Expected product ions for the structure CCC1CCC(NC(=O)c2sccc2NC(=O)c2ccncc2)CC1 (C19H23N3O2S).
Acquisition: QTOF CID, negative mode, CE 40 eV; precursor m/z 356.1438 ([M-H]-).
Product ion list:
- {78.0342, 6} <C5H4N->
- {123.9860, 30} <C5H2NOS->
- {175.0340, 100} <C9H7N2S->
- {177.0206, 3}
- {185.0181, 3} <C10H5N2S->
- {201.0131, 37} <C10H5N2OS->
- {203.0289, 48} <C10H7N2OS->
CCS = 184.6
